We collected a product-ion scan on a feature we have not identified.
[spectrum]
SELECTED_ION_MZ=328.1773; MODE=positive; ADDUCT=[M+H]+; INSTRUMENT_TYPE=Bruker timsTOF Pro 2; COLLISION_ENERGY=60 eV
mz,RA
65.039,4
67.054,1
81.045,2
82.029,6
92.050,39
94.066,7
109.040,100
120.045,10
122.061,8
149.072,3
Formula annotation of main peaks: 122.061 C7H8NO+; 120.045 C7H6NO+; 109.040 C5H5N2O+; 94.066 C6H8N+; 92.050 C6H6N+; 82.029 C4H4NO+; 65.039 C5H5+. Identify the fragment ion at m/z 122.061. C7H8NO+. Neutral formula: C17H21N5O2. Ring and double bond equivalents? 10. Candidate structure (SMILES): Cc1ccc(C(=O)N2CCC(NC(=O)c3cnn(C)c3)CC2)cn1.
